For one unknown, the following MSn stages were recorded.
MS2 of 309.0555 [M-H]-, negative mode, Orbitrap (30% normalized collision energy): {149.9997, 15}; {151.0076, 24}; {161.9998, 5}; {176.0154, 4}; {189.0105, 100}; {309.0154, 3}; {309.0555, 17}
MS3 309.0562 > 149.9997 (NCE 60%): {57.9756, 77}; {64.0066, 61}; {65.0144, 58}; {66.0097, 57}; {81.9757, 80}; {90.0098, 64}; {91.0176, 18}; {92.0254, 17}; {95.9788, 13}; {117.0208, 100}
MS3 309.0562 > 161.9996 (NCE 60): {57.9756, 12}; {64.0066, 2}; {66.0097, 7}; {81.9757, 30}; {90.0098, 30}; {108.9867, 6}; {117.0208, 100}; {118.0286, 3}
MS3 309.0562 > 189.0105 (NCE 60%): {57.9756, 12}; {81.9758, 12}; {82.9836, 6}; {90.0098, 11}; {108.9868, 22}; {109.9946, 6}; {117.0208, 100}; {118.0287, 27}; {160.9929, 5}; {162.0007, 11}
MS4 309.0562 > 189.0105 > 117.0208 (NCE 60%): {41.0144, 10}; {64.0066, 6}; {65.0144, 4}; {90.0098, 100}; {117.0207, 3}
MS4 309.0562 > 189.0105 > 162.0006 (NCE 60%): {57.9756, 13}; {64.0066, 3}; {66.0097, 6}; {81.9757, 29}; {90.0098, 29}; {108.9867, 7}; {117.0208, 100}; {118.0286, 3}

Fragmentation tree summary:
C14H9N6OS- -(C9H7N2O)-> C5H2N4S-
1. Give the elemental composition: C14H10N6OS
2. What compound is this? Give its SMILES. c1ccc(-c2nnc(CSc3ncnc4nc[nH]c34)o2)cc1
